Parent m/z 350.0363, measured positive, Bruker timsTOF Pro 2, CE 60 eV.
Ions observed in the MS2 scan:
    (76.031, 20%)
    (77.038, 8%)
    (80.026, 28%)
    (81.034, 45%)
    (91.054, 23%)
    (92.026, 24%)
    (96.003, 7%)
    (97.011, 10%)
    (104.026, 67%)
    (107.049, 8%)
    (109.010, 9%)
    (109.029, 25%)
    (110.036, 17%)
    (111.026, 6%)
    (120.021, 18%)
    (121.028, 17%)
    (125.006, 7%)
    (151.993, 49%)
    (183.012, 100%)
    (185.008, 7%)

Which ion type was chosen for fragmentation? [M+H]+. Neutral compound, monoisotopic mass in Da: 349.0288. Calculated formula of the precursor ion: C15H13ClN3O3S+. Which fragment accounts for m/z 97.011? C5H5S+. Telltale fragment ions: 77.038 = phenyl. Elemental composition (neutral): C15H12ClN3O3S. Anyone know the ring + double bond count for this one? 11. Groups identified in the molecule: amide; benzene ring; imidazole; aryl chloride. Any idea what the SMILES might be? CS(=O)(=O)c1ccccc1C(=O)Nc1nc2c(Cl)cccc2[nH]1.
